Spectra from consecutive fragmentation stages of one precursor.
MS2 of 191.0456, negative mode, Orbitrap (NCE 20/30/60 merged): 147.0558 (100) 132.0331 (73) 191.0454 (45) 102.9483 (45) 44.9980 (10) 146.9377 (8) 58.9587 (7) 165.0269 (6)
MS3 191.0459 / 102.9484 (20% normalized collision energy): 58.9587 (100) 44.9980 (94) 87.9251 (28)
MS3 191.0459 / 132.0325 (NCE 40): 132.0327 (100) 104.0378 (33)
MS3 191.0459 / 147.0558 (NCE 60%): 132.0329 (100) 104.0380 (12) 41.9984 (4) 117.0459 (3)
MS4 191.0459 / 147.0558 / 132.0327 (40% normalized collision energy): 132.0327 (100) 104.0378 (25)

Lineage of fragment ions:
C9H7N2O3-, minus C2H3O2 gives C7H4N2O-
C9H7N2O3-, minus CO2 gives C8H7N2O-, minus CH3 gives C7H4N2O-
adduct	[M-H]-
formula	C9H8N2O3
smiles	Cn1c(=O)[nH]c2ccc(C(=O)O)cc21
